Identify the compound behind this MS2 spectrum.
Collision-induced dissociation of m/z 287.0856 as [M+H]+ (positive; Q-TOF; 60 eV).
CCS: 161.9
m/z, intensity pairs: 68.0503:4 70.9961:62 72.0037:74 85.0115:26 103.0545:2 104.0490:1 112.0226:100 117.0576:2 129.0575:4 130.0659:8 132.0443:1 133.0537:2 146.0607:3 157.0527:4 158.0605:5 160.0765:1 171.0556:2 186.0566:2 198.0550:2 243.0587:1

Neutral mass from [M+H]+: 287.0856 - 1.0073 = 286.0783 Da.
formula_candidates=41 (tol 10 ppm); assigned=C15H14N2O2S; error=+2.5 ppm; rdbe=10
What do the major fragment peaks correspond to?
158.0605 C10H8NO+, loss of C5H7NOS
157.0527 C10H7NO+, loss of C5H8NOS
130.0659 C9H8N+, loss of C6H7NO2S
129.0575 C9H7N+, loss of C6H8NO2S
112.0226 C5H6NS+, loss of C10H9NO2
Fragmentation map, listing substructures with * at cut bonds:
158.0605 *c1ccnc2cc(OC)ccc12
157.0527 *c1ccnc2cc(OC)ccc12
130.0659 *c1ccc2c(*)ccnc2c1
129.0575 *c1ccc2c(*)ccnc2c1
The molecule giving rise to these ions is COc1ccc2c(OCc3nc(C)cs3)ccnc2c1 (C15H14N2O2S).
